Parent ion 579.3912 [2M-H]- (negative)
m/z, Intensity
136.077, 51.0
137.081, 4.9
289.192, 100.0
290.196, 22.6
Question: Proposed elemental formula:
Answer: C17H26N2O2
Question: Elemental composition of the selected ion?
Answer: C34H51N4O4-
Question: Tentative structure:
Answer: CCc1ccc(O)c(NC(=O)CC(C)C2CCCNC2)c1
Question: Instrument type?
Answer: Bruker timsTOF Pro 2
Question: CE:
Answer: 20/40/60 eV combined
Question: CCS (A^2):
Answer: 241.9
